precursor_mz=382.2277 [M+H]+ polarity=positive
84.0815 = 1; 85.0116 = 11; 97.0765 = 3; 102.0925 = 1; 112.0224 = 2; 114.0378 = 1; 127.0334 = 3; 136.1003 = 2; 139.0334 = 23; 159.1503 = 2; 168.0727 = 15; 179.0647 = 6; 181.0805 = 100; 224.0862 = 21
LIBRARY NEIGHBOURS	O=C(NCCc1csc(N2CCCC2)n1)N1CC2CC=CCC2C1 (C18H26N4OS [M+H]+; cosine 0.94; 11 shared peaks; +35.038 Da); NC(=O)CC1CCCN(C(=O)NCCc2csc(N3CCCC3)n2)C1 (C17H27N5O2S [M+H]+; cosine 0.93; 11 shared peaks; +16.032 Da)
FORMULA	C18H31N5O2S
FRAGMENTS	224.0862 C10H14N3OS+, 181.0805 C9H13N2S+, 179.0647 C9H11N2S+, 168.0727 C8H12N2S+, 139.0334 C6H7N2S+
RDBE	6
SMILES	s1cc(CCNC(=O)N2CCN(CC(C)O)C(C)C2)nc1N1CCCC1
NAME	4-(2-hydroxypropyl)-3-methyl-N-{2-[2-(pyrrolidin-1-yl)-1,3-thiazol-4-yl]ethyl}piperazine-1-carboxamide
INSTRUMENT	Bruker timsTOF Pro 2
COLLISION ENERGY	60 eV
CCS	198.3
